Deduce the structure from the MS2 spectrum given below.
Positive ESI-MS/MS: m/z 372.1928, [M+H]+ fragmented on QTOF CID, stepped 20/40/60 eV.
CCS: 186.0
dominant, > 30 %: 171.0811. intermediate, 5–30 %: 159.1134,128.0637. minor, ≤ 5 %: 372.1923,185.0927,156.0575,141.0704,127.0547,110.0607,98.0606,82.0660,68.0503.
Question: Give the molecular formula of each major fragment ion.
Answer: 171.0811 C12H11O+, 159.1134 C7H15N2O2+, 128.0637 C10H8+
Question: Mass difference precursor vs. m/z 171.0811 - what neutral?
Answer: C8H15N3O3
Question: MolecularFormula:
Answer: C20H25N3O4
Question: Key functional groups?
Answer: amide; alcohol; methoxy; urea; benzene ring; pyrrolidine
Question: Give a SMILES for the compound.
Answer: c1ccc2c(OC)cc(CNC(=O)N3CC(O)C(CC(=O)NC)C3)cc2c1
